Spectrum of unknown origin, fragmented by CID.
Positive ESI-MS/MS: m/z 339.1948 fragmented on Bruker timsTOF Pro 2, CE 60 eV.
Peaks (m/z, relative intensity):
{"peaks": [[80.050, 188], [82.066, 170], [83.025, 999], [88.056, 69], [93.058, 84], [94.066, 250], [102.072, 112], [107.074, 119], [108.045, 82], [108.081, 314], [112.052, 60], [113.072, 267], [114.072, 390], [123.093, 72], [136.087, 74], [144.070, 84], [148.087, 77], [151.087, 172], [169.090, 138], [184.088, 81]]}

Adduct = [M+H]+
Formula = C15H23FN6O2
Smiles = CCCc1nc(CN(C)CC2CC(F)CN2c2nnc(C)o2)no1
